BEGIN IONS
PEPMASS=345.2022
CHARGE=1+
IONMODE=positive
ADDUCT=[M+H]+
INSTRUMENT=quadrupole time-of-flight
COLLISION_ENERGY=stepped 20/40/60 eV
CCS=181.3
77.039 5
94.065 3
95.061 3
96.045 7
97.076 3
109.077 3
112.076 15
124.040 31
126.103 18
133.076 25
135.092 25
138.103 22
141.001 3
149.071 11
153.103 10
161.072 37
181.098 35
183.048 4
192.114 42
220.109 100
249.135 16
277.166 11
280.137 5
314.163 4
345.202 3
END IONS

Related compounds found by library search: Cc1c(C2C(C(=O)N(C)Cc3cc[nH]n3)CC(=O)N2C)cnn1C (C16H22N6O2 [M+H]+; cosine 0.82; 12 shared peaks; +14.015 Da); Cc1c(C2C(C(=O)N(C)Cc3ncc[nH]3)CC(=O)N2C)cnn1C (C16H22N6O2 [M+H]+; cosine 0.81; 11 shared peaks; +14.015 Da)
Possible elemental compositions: C13H29FN2O7 (-2.8 ppm), C17H24N6O2 (-3.3 ppm), C10H29N6O5P (+3.5 ppm), C17H29FN2O2S (+4.5 ppm), C12H27F3N6S (-6.0 ppm); 37 CHNOPSFCl formulas within 10 ppm
MolecularFormula: C17H24N6O2
What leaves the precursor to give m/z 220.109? C6H11N3
What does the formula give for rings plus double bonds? 9
Which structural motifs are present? amide, lactam, pyrazole
Connectivity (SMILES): N(C)(CCn1cccn1)C(=O)C1CC(=O)N(C)C1c1cnn(C)c1C
